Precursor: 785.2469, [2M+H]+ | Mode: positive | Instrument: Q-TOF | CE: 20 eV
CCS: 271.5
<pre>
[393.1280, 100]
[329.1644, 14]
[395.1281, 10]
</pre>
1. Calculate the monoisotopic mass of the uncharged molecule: 392.1195
2. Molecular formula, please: C22H20N2O3S
